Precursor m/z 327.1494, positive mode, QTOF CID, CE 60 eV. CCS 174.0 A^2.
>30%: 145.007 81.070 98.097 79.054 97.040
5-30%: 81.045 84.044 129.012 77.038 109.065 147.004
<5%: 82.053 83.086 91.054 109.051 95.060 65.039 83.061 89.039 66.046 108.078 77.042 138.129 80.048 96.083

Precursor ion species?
[M+H]+
What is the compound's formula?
C14H22N4O3S
Exercise: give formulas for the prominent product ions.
145.007 C4H5N2O2S+; 98.097 C6H12N+; 81.070 C6H9+
Putative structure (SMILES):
C=CCNC(=O)C1(NS(=O)(=O)c2cnn(C)c2)CCCCC1
Which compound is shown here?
1-(1-methyl-1H-pyrazole-4-sulfonamido)-N-(prop-2-en-1-yl)cyclohexane-1-carboxamide
